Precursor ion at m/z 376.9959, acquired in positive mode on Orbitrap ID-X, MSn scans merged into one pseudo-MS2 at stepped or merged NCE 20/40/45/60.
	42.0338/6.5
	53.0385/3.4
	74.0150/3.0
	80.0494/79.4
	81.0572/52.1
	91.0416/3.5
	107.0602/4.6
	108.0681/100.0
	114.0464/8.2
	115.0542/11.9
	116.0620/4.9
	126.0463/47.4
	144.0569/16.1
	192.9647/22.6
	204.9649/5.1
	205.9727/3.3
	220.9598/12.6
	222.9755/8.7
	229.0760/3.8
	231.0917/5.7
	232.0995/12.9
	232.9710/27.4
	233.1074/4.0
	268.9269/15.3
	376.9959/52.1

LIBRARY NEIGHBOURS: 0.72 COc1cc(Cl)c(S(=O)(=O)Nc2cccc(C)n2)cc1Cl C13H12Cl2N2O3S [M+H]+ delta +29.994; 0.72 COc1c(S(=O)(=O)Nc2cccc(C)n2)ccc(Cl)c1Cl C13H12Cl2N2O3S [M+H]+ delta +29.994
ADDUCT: [M+H]+
FORMULA: C16H13BrN2O2S
RDBE: 11
SMILES: O=S(=O)(Nc1cccc(C)n1)c1ccc(Br)c2ccccc12
